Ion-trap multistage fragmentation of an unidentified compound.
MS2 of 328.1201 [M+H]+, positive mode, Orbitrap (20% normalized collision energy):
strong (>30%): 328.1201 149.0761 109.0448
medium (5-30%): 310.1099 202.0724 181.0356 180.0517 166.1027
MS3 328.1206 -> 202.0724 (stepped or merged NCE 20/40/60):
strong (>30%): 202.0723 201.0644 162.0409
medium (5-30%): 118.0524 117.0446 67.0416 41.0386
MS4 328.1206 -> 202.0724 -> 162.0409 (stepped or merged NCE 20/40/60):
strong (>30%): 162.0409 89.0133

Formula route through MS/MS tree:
C16H15FN5O2+ -(C7H7FO)-> C9H8N5O+ -(C3H4)-> C6H4N5O+
Molecular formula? C16H14FN5O2
2D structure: O=C(c1[nH]nc2nc[nH]c(=O)c12)N(Cc1ccccc1F)C1CC1
